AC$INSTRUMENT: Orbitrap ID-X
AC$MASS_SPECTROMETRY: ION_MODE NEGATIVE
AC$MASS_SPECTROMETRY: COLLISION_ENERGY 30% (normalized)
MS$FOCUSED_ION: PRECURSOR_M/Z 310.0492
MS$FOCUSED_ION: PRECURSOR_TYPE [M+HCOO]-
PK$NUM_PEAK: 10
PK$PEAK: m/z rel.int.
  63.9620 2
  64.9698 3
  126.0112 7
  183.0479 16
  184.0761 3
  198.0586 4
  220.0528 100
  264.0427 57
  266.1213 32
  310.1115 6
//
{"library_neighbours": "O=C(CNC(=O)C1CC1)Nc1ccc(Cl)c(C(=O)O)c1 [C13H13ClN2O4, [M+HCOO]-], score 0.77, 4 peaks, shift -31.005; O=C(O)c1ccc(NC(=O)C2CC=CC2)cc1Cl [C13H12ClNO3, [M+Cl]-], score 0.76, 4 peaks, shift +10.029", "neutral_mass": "265.0506", "candidate_formulas": "C8H9F2N3O5 (-0.1 ppm), C13H12ClNO3 (+1.6 ppm), C9H13FNO5P (-2.0 ppm), C10H13ClFNO4 (-2.7 ppm), C9H13F2N3S2 (-3.4 ppm); 17 CHNOPSFCl formulas within 5 ppm", "formula": "C13H12ClNO3"}
